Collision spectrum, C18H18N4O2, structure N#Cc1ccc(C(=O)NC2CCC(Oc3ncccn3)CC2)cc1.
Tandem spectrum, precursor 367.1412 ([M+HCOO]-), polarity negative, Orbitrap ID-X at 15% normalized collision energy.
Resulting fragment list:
STRONG (>30%): 95.0244 / 321.1357 | MEDIUM (5-30%): 44.9976 | WEAK (<5%): 225.1027
